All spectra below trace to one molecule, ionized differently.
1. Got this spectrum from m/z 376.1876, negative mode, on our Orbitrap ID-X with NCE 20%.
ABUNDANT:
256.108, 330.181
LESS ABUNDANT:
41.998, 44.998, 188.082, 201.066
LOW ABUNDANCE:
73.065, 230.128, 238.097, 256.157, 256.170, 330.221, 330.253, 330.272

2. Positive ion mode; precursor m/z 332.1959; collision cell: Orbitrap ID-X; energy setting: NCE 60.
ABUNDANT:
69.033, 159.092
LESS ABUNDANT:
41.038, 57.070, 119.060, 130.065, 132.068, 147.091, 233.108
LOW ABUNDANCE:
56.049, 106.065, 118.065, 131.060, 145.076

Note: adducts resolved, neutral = 331.1894 from 376.1876 as [M+HCOO]-, 331.1886 from 332.1959 as [M+H]+.
Top-ranked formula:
C18H25N3O3
For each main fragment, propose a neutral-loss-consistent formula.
from the [M+H]+ precursor, 159.092 C10H11N2+, 147.091 C9H11N2+, 132.068 C8H8N2+, 130.065 C9H8N+, 69.033 C4H5O+
Structure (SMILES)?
CC(C)(C)OC(=O)N1CC(Nc2ccccc2NC(=O)C2CC2)C1
